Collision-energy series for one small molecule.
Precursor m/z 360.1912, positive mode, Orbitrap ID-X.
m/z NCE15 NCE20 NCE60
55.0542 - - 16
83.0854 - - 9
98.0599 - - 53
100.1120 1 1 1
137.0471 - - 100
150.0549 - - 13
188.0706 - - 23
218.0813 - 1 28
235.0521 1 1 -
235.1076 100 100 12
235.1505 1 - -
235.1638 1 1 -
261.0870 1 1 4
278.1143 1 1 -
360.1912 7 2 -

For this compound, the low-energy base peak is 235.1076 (C12H15N2O3+) and the high-energy base peak is 137.0471 (C7H7NO2+).
1. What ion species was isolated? [M+H]+
2. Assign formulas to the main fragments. 235.1076 C12H15N2O3+; 218.0813 C12H12NO3+; 188.0706 C11H10NO2+; 150.0549 C8H8NO2+; 137.0471 C7H7NO2+; 98.0599 C5H8NO+; 55.0542 C4H7+
3. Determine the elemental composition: C19H25N3O4
4. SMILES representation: O=C(NCC1CC(=O)N(c2ccc3c(c2)OCO3)C1)NC1CCCCC1
